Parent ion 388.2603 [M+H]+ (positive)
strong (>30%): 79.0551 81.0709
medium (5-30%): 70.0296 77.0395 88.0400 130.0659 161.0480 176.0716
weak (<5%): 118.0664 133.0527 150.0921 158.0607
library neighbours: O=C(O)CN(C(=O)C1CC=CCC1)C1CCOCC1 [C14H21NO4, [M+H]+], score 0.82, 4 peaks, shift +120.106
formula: C22H33N3O3
precursor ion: C22H34N3O3+
fragments: 88.0400 C3H6NO2+; 81.0709 C6H9+; 79.0551 C6H7+
diagnostic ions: 77.0395 = phenyl
smiles: COc1ccccc1C(CNC(=O)N1CCOCC1C1CCC1)N1CCCC1
instrument: Bruker timsTOF Pro 2
collision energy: 60 eV
ccs: 197.4
